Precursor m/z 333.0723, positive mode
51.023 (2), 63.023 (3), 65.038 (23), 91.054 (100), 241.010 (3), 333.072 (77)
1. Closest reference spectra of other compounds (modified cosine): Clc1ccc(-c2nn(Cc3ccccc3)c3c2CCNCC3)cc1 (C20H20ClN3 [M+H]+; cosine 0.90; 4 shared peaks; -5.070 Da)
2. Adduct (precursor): [M+H]+
3. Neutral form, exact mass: 332.0653
4. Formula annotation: C16H16N2O2S2
5. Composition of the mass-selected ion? C16H17N2O2S2+
6. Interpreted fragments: 91.054 C7H7+
7. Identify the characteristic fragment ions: 91.054 = benzyl/tropylium
8. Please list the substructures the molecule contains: sulfone; benzene ring; thiazole
9. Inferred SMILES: CN(Cc1ccccc1)c1nc2c(S(C)(=O)=O)cccc2s1
10. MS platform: Orbitrap ID-X, MSn scans merged into one pseudo-MS2
11. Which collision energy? stepped or merged NCE 20/40/45/60
